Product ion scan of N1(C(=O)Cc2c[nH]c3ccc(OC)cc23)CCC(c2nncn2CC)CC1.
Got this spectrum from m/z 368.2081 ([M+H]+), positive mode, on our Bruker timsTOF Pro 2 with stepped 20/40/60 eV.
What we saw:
368.2090 61 C20H26N5O2+
188.0709 24 C11H10NO2+
181.1454 100 C9H17N4+
179.1298 4 C9H15N4+
164.1187 7 C9H14N3+
160.0761 53 C10H10NO+
153.1144 3 C7H13N4+
145.0523 20
136.0872 6 C7H10N3+
117.0577 9 C8H7N+
98.0716 6 C4H8N3+
82.0657 8 C5H8N+
